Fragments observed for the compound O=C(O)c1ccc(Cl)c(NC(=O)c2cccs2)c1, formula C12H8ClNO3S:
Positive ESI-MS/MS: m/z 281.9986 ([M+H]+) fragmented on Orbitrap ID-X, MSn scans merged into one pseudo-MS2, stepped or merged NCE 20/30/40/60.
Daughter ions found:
Abundant (>30%): 63.0229	91.0178	110.9897	228.0113	263.9878. Less abundant (5-30%): 172.0215	200.0164	218.0270.
